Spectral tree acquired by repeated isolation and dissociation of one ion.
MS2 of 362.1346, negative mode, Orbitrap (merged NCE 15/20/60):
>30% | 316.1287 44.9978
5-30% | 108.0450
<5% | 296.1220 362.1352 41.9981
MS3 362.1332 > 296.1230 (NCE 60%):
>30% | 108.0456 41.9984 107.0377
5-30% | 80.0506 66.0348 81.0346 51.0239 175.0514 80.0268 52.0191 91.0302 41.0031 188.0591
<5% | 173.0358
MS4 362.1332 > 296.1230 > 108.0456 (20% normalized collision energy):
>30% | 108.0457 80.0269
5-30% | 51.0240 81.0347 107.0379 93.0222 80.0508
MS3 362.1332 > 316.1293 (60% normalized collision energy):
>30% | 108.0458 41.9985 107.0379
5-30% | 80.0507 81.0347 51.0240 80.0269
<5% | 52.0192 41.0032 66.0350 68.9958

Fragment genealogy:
C15H19F3N3O4- -(CH2O2)-> C14H17F3N3O2-
- Precursor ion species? [M+HCOO]-
- Predicted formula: C14H18F3N3O2
- Best-matching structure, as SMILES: Cn1cc(C(=O)NC2CCN(CC(F)(F)F)CC2)ccc1=O
